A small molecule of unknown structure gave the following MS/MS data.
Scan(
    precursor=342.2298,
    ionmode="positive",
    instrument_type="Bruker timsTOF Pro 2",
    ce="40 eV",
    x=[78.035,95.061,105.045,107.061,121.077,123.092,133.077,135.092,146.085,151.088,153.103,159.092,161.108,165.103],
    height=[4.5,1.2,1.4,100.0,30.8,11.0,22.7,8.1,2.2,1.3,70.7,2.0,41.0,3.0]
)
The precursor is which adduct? [M+H]+
Assigned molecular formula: C19H27N5O
Contained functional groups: secondary amine, aniline nitrogen, pyridine, piperidine, imidazole
Translate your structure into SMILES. Cn1ccnc1C1OCCC1CNC1CCN(c2ccccn2)CC1
